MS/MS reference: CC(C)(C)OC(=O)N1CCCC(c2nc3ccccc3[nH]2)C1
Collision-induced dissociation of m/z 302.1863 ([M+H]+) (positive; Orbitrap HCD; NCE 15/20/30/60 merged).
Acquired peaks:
121.0281 67
145.0757 37 C9H9N2+
173.1073 42 C11H13N2+
191.1066 37
202.1338 65 C12H16N3+
246.1239 100 C13H16N3O2+
302.1867 54 C17H24N3O2+
